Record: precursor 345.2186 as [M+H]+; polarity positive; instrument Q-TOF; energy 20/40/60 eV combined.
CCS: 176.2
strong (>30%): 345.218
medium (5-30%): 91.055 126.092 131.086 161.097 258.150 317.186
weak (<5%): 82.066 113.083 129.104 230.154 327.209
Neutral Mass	344.2100
Formula	C20H28N2O3
Fragments	317.186 C18H25N2O3+, 258.150 C16H20NO2+, 161.097 C11H13O+, 126.092 C7H12NO+, 91.055 C7H7+
Diagnostic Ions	91.055 = benzyl/tropylium
Smiles	O=C(COc1ccc2c(c1)CCCC2)N1CCC(N2CCOCC2)C1
Name	1-[3-(morpholin-4-yl)pyrrolidin-1-yl]-2-(5,6,7,8-tetrahydronaphthalen-2-yloxy)ethan-1-one
